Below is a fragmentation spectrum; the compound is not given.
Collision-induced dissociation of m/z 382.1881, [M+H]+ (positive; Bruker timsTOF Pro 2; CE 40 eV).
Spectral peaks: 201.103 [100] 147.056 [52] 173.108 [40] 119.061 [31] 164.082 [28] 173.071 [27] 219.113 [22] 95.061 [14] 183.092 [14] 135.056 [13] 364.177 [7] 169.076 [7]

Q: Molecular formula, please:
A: C20H23N5O3
Q: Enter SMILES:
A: c1nn(Cc2cc(C(=O)Nc3ccccc3N3CCC(O)CC3)no2)cc1C
